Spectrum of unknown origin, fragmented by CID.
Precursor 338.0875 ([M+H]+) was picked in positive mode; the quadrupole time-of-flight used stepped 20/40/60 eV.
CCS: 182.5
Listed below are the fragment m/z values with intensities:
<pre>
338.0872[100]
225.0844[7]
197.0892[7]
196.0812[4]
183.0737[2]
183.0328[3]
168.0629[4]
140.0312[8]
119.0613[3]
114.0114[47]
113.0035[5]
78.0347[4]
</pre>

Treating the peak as [M+H]+ leaves a neutral of 338.0875 - 1.0073 = 337.0802 Da.
Elemental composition C16H14ClF2N3O (+2.6 ppm, RDBE 10), picked from 82 formulas within 10 ppm.
Diagnostic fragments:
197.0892 C10H11F2N2+, loss of C6H4ClNO
196.0812 C10H10F2N2+, loss of C6H5ClNO
168.0629 C9H8F2N+, loss of C7H7ClN2O
140.0312 C7H4F2N+, loss of C9H11ClN2O
Annotated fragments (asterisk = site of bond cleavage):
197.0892 *N1CCN(c2cccc(F)c2F)CC1
196.0812 *N1CCN(c2cccc(F)c2F)CC1
Note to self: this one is c1(F)c(F)cccc1N1CCN(C(=O)c2ccncc2Cl)CC1, C16H14ClF2N3O.
